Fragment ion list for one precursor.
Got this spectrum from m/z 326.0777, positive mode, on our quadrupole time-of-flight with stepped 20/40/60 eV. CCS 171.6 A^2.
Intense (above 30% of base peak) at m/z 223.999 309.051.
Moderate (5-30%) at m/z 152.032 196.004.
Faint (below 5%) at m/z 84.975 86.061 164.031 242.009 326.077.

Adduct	[M+H]+
Neutral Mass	325.0697
Precursor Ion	C14H14F2N3O2S+
Fragments	309.051 C14H11F2N2O2S+, 223.999 C10H4F2NOS+, 196.004 C9H4F2NS+
Neutral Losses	H3N (ammonia) to 309.051
Formula	C14H13F2N3O2S
Rdbe	9
Groups	amide; benzene ring; thiazole; aryl fluoride
Smiles	NC(=O)CCCNC(=O)c1csc(-c2c(F)cccc2F)n1
